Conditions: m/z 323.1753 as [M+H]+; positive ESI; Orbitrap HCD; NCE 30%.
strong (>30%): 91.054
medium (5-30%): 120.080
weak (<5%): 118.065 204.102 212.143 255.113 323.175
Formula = C20H22N2O2
Fragments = 120.080 C8H10N+, 118.065 C8H8N+, 91.054 C7H7+
Groups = amide; lactam; benzene ring
Smiles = Cc1cccc(C)c1NC(=O)C1CC(=O)N(Cc2ccccc2)C1
